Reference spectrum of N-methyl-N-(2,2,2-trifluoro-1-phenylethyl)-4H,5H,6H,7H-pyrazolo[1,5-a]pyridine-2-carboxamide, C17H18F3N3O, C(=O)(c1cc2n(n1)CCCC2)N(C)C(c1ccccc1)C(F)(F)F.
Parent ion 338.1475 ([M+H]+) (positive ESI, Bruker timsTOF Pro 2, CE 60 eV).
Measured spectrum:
**major** 149.071
**moderate** 77.039, 109.045
**minor** 79.018, 91.055
